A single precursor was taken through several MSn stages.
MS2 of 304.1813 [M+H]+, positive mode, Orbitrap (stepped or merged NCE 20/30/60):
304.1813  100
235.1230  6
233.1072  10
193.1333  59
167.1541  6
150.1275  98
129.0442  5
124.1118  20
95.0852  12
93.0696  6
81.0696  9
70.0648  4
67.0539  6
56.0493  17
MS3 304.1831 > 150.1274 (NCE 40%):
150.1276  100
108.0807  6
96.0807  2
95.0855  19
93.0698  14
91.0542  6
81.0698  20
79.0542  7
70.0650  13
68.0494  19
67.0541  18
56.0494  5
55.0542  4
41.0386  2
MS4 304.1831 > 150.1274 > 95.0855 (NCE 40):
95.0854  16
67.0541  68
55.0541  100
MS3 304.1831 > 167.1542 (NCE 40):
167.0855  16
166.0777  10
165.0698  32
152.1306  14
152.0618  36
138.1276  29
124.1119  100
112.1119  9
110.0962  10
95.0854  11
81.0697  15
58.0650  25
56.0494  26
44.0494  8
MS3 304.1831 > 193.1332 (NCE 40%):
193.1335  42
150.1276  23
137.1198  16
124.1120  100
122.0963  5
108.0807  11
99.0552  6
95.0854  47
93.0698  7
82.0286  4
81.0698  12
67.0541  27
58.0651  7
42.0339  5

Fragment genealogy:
C17H23FN3O+ -(C7H7FN2O)-> C10H16N+ -(C3H5N)-> C7H11+
C17H23FN3O+ -(C7H4FNO)-> C10H19N2+
C17H23FN3O+ -(C6H6FN)-> C11H17N2O+
FORMULA: C17H22FN3O
SMILES: O=C(Nc1ccccc1F)N1CC(N2CC3CCCC3C2)C1
